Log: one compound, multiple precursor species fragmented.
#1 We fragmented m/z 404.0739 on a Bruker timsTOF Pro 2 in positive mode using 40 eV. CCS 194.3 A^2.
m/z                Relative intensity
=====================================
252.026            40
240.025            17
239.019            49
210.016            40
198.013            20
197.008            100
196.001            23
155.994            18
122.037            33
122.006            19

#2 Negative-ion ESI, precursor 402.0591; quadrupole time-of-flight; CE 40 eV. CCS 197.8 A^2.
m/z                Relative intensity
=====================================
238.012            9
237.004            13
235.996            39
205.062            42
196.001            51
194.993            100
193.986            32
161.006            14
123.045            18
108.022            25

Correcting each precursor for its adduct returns 403.0666 from 404.0739 as [M+H]+, 403.0664 from 402.0591 as [M-H]-.
1. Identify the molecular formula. C18H17N3O4S2
2. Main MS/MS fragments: from the [M+H]+ precursor, 252.026 C10H10N3OS2+, 210.016 C8H8N3S2+, 196.001 C7H6N3S2+
3. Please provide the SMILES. n1c(NC(=O)COc2ccccc2OC)sc(NC(C)=O)c1-c1cccs1
